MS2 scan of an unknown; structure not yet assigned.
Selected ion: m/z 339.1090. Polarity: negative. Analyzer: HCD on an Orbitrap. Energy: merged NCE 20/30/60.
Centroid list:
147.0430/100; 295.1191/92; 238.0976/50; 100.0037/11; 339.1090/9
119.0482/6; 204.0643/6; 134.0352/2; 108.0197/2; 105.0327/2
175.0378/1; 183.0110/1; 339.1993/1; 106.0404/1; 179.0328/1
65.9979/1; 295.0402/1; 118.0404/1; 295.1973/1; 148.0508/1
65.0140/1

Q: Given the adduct [M-H]-, what is the neutral mass? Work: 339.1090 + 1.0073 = 340.1163 Da.
Candidates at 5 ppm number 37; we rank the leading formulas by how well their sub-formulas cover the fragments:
C17H16N4O4 -2.6 ppm, 99%
C9H18ClFN8O3 -3.4 ppm, 98%
C10H22ClN6O3P -4.9 ppm, 98%
Given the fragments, C17H16N4O4 is the most plausible formula (-2.6 ppm; RDBE 12).
Product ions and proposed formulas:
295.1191 C16H15N4O2-, loss of carbon dioxide (CO2)
238.0976 C14H12N3O-, loss of C3H3NO3
204.0643 C9H8N4O2-, loss of C8H7O2
147.0430 C7H5N3O-, loss of C10H10NO3
119.0482 C6H5N3-, loss of C11H10NO4
100.0037 C3H2NO3-, loss of C14H13N3O
These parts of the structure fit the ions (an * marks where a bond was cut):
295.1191 *CNC(=O)c1c(=O)cc(CCc2ccccc2)n2[nH]cnc12
238.0976 *c1c(=O)cc(CCc2ccccc2)n2[nH]cnc12
147.0430 *Cc1cc(=O)c(*)c2nc[nH]n12
100.0037 *C(=O)NCC(=O)O
Identity: Enarodustat, C17H16N4O4, structure O=C(O)CNC(=O)c1c(=O)cc(CCc2ccccc2)n2[nH]cnc12.
